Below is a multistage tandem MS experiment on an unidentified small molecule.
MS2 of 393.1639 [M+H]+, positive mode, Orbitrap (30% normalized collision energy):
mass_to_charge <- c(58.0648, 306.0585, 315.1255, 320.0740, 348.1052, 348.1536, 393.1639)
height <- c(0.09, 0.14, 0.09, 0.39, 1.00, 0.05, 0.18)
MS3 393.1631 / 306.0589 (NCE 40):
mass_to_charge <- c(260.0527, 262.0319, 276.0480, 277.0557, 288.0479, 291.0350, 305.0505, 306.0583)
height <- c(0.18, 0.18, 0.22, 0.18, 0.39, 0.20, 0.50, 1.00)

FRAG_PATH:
C23H25N2O2S+, minus C5H13N gives C18H12NO2S+
Formula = C23H24N2O2S
Smiles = c1cc(C(C)CN(C)C)ccc1-c1c(O)cc(C)c2[nH]c(=O)c3sccc3c12
